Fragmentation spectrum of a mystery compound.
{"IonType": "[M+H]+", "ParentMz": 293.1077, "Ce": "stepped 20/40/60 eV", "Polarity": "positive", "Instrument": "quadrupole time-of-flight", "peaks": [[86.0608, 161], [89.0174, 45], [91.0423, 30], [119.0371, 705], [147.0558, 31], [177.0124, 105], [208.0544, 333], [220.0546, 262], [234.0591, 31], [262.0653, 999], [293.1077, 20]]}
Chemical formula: C13H16N4O2S. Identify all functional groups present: amide; phenol; benzene ring. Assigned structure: c1(N(C)CCC(=O)NC)nnc(-c2ccc(O)cc2)s1. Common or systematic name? 3-{[5-(4-hydroxyphenyl)-1,3,4-thiadiazol-2-yl](methyl)amino}-N-methylpropanamide.
